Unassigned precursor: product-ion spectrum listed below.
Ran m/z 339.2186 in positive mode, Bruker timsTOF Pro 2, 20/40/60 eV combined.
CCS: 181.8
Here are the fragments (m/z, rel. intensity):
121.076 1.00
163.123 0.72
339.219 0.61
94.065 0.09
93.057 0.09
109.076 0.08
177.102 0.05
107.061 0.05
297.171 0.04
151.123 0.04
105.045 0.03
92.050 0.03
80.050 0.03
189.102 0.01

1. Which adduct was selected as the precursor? [M+H]+
2. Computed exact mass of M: 338.2107
3. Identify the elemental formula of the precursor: C20H27N4O+
4. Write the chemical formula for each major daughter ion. 163.123 C10H15N2+, 121.076 C7H9N2+, 94.065 C6H8N+
5. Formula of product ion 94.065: C6H8N+
6. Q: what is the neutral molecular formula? C20H26N4O
7. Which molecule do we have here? N-{3-[({6-[methyl(propan-2-yl)amino]pyridin-3-yl}methyl)amino]phenyl}cyclopropanecarboxamide
8. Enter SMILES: N(C(=O)C1CC1)c1cccc(NCc2ccc(N(C)C(C)C)nc2)c1
